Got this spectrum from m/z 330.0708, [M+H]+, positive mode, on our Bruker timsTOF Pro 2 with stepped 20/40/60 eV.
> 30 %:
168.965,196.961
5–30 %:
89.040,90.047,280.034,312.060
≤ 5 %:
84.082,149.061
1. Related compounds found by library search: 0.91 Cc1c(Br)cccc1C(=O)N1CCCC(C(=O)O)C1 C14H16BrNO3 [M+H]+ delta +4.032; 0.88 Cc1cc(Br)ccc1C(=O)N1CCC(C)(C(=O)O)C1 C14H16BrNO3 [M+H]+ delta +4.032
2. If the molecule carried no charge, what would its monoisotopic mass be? 329.0627
3. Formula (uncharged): C14H20BrNO3
4. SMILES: C(=O)(NCC(C)(O)CCOC)c1ccc(Br)c(C)c1
5. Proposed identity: 4-bromo-N-(2-hydroxy-4-methoxy-2-methylbutyl)-3-methylbenzamide
